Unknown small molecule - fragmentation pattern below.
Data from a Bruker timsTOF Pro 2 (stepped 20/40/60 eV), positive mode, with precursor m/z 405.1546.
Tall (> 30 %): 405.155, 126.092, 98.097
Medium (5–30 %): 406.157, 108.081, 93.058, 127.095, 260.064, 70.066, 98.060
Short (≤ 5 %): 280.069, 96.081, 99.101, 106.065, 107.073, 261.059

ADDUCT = [M+H]+
NEUTRAL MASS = 404.1460
PRECURSOR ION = C20H20F3N4O2+
FRAGMENTS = 280.069 C13H9F3N3O+, 98.097 C6H12N+, 70.066 C4H8N+
FORMULA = C20H19F3N4O2
RDBE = 12
GROUPS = tertiary amine; benzene ring; pyridine; piperidine; trifluoromethyl
SMILES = CN1CCC(c2nc(-c3ccc(Oc4ccccc4C(F)(F)F)nc3)no2)CC1
NAME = 5-[5-(1-methylpiperidin-4-yl)-1,2,4-oxadiazol-3-yl]-2-[2-(trifluoromethyl)phenoxy]pyridine
